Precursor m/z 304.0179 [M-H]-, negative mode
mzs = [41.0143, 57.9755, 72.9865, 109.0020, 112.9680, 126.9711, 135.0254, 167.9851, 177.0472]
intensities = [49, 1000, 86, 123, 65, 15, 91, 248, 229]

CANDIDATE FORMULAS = C7H13ClFN3O5S (+1.1 ppm), C11H7F4N3OS (+1.9 ppm), C18H8ClNO2 (+2.7 ppm), C9H12F4NO2PS (-3.5 ppm); 34 CHNOPSFCl formulas within 5 ppm
FORMULA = C11H7F4N3OS
NAME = 2-(4-fluorophenyl)-N-[5-(trifluoromethyl)-1,3,4-thiadiazol-2-yl]acetamide
SMILES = O=C(Cc1ccc(F)cc1)Nc1nnc(C(F)(F)F)s1
INSTRUMENT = Orbitrap ID-X
COLLISION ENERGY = 60% (normalized)
